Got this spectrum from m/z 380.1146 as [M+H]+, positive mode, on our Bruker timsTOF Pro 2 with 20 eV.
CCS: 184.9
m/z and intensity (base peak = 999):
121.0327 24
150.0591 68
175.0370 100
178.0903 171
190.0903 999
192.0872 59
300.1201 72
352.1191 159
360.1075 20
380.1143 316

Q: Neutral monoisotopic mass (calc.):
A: 379.1065
Q: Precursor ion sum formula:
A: C16H21F3NO4S+
Q: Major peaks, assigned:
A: 352.1191 C15H21F3NO3S+, 300.1201 C15H17F3NO2+, 190.0903 C8H16NO2S+, 178.0903 C7H16NO2S+, 175.0370 C8H6F3O+, 150.0591 C5H12NO2S+
Q: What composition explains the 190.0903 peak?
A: C8H16NO2S+
Q: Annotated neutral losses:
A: CO (carbon monoxide) to 352.1191
Q: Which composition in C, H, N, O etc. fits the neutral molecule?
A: C16H20F3NO4S
Q: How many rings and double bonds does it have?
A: 6
Q: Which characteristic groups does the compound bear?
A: amide; benzene ring; trifluoromethyl
Q: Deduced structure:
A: C(C)(CS(C)(=O)=O)N(C(=O)COc1ccc(C(F)(F)F)cc1)C1CC1
